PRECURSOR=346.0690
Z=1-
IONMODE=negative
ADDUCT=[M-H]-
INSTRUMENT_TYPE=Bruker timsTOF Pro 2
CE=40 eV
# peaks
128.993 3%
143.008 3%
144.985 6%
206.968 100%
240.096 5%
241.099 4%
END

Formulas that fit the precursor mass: C16H17N3O2S2 (+0.2 ppm), C15H19ClFNO3S (+1.3 ppm), C14H22NO3PS2 (-4.6 ppm), C14H14N5O4P (-5.9 ppm), C20H13NO5 (-8.9 ppm); 97 CHNOPSFCl formulas within 10 ppm. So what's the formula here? C15H19ClFNO3S. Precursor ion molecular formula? C15H18ClFNO3S-. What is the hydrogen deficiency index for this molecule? 6. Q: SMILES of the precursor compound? O=C(CS(=O)(=O)c1ccc(F)c(Cl)c1)NC1CCCCCC1.
